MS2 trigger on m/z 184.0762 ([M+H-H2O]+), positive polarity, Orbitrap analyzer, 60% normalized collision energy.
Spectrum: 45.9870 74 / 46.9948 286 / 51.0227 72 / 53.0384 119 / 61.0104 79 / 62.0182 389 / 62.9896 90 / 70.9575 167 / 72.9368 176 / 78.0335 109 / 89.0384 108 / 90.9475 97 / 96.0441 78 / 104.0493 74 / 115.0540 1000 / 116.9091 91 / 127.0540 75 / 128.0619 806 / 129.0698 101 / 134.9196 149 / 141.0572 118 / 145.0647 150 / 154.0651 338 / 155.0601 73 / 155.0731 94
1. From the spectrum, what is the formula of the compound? C12H11NO2
2. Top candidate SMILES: Cn1ccc(C(=O)O)c1-c1ccccc1
